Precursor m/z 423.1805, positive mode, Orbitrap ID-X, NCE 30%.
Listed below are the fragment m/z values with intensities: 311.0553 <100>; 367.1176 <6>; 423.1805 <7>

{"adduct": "[M+H]+", "formula": "C25H26O6", "precursor_ion": "C25H27O6+", "fragments": "367.1176 C21H19O6+; 311.0553 C17H11O6+", "neutral_losses": "C4H8 (butene) to 367.1176", "class": "Phenylpropanoids and polyketides > Flavonoids > Flavones", "np_class": "Shikimates and Phenylpropanoids / Flavonoids", "smiles": "CC(C)=CCc1c(-c2ccc(O)cc2O)oc2c(CC=C(C)C)c(O)cc(O)c2c1=O", "name": "Mulberrin", "reported_from": "Morus alba, Artocarpus heterophyllus and 8 more"}
